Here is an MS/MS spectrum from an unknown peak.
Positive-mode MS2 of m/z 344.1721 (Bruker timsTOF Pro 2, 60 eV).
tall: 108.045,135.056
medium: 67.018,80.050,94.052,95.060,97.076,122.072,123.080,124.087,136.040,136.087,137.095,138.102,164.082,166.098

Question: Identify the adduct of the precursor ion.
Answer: [M+H]+
Question: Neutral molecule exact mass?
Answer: 343.1644
Question: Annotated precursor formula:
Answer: C17H22N5O3+
Question: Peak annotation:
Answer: 136.040 C7H6NO2+, 135.056 C7H7N2O+, 108.045 C6H6NO+
Question: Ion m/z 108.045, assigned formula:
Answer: C6H6NO+
Question: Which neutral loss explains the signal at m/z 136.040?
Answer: C10H16N4O
Question: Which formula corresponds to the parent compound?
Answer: C17H21N5O3
Question: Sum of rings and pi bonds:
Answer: 10
Question: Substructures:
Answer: amide, pyridine, morpholine, pyrimidine
Question: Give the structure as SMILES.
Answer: Cc1cc(C(=O)N2CCOC(c3ccnc(N(C)C)n3)C2)cc(O)n1
